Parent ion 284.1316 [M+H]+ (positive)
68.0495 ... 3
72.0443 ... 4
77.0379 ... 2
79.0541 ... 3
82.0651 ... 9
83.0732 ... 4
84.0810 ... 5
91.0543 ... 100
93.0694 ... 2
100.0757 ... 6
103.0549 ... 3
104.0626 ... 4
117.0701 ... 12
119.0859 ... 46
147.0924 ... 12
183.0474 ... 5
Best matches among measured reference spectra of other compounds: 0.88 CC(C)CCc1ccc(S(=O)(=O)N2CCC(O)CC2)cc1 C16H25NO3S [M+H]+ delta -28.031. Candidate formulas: C14H21NO3S (+0.4 ppm), C12H23F2NS2 (+1.1 ppm), C12H18FN5S (-8.4 ppm), C12H20F3NOS (+9.0 ppm); 22 CHNOPSFCl formulas within 10 ppm. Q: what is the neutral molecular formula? C14H21NO3S. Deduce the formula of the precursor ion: C14H22NO3S+. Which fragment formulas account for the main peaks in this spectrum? 119.0859 C9H11+, 117.0701 C9H9+, 100.0757 C5H10NO+, 91.0543 C7H7+, 82.0651 C5H8N+. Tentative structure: CCCc1ccc(S(=O)(=O)N2CCC(O)CC2)cc1. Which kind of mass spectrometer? Bruker timsTOF Pro 2. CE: 40 eV. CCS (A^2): 165.4.
